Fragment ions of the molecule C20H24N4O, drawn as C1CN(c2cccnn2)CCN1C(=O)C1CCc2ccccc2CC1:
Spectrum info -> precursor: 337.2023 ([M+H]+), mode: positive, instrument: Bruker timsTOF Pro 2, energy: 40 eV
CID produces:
[165.114,0.704] [149.095,0.038] [148.088,0.076] [145.102,1.000] [143.086,0.041] [136.088,0.021]
[130.079,0.064] [122.072,0.169] [117.071,0.237] [115.055,0.027] [105.071,0.052] [91.055,0.074]
Collision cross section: 188.8
